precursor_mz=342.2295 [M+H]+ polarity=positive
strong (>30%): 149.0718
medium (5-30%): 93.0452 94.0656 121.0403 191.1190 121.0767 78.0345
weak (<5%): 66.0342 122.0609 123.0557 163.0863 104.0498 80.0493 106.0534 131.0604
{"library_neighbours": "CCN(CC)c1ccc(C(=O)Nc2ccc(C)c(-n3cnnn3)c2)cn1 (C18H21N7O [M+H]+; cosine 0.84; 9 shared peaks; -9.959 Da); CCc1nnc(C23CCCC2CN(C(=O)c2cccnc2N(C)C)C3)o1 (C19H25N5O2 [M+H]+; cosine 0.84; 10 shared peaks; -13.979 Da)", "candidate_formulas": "C19H27N5O (+1.9 ppm), C15H32FNO6 (+2.5 ppm), C14H33FN3O3P (-6.3 ppm), C16H31N5OS (-7.9 ppm); 18 CHNOPSFCl formulas within 10 ppm", "formula": "C19H27N5O", "fragments": "191.1190 C11H15N2O+; 149.0718 C8H9N2O+; 121.0403 C6H5N2O+; 94.0656 C6H8N+; 93.0452 C5H5N2+", "name": "N-ethyl-N-(propan-2-yl)-5-{2-[(1H-pyrazol-1-yl)methyl]pyrrolidine-1-carbonyl}pyridin-2-amine", "smiles": "CCN(c1ccc(C(=O)N2CCCC2Cn2cccn2)cn1)C(C)C", "instrument": "Bruker timsTOF Pro 2", "collision_energy": "60 eV", "ccs": "191.8"}
